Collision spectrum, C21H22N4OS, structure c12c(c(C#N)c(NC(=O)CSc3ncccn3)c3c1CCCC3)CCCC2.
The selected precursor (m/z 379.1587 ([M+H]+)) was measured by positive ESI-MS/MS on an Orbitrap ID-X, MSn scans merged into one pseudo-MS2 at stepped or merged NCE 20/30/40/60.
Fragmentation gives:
intense (30-100%): 153.012 [C6H5N2OS+] 125.017 [C5H5N2S+]
moderate (5-30%): 98.006 71.990 [C2H2NS+] 113.017 [C4H5N2S+] 110.990 84.985
